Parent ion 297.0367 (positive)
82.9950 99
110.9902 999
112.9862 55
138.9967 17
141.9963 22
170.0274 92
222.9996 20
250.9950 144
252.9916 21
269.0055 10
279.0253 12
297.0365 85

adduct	[M+H]+
neutral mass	296.0289
candidate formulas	C12H12N2O3S2 (+1.7 ppm), C8H16F3O2PS2 (+4.3 ppm), C11H7F2N4O2P (+6.6 ppm); 74 CHNOPSFCl formulas within 10 ppm
formula	C12H12N2O3S2
fragments	250.9950 C10H7N2O2S2+; 110.9902 C5H3OS+; 82.9950 C4H3S+
rdbe	8
smiles	CCOC(=O)c1csc(CNC(=O)c2ccsc2)n1
name	ethyl 2-{[(thiophen-3-yl)formamido]methyl}-1,3-thiazole-4-carboxylate
instrument	Bruker timsTOF Pro 2
collision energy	stepped 20/40/60 eV
ccs	165.3
